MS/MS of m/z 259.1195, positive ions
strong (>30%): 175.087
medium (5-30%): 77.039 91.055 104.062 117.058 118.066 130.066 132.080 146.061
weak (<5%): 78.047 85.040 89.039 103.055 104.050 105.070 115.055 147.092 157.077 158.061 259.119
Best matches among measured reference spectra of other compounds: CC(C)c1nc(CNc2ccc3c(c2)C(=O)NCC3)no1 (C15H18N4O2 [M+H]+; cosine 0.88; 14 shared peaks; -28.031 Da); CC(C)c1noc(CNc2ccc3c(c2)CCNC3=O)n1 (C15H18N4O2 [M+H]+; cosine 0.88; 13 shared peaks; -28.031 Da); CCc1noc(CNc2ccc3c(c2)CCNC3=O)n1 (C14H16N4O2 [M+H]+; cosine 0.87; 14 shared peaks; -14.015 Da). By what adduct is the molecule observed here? [M+H]+. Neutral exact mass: 258.1117. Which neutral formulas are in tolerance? C13H14N4O2 (+2.1 ppm), C11H19N2O3P (-4.3 ppm), C10H18ClF3N2 (+4.5 ppm), C10H20F2O3S (+8.1 ppm); 17 CHNOPSFCl formulas within 10 ppm. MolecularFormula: C13H14N4O2. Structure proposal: Cc1noc(CNc2ccc3c(c2)C(=O)NCC3)n1. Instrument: Bruker timsTOF Pro 2. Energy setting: stepped 20/40/60 eV. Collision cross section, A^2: 155.5.
